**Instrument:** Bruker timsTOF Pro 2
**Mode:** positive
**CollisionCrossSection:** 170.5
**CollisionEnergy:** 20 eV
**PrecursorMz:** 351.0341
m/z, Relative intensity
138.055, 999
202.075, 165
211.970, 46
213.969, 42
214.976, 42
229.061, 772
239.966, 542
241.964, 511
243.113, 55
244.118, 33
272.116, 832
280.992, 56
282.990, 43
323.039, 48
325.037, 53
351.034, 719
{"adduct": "[M+H]+", "neutral_losses": "Br (a bromine radical) to 272.116", "formula": "C15H15BrN2O3", "smiles": "CC(C)c1cc(C(=O)N2CCOc3c(Br)cccc32)no1"}
